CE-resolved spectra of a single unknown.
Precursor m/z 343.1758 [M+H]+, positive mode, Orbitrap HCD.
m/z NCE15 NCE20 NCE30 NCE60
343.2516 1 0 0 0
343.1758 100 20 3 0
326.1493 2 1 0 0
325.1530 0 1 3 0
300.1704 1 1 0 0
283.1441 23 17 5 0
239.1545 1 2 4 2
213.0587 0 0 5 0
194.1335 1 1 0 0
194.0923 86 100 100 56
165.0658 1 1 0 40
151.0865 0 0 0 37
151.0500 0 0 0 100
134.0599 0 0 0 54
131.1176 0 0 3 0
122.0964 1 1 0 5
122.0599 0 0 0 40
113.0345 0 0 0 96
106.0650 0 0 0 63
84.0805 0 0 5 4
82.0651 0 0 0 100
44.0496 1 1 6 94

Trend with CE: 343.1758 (C18H23N4O3+) dominant early, 151.0500 (C7H7N2O2+) dominant late.
Question: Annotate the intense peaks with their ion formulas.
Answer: 194.0923 C9H12N3O2+, 165.0658 C8H9N2O2+, 151.0865 C8H11N2O+, 151.0500 C7H7N2O2+, 134.0599 C8H8NO+, 113.0345 C4H5N2O2+, 106.0650 C7H8N+, 82.0651 C5H8N+
Question: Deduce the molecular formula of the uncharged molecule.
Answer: C18H22N4O3
Question: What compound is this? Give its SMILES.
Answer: Cc1cc(C)cc(NC(=O)CN2CCC(c3cc(=O)[nH]c(=O)[nH]3)C2)c1
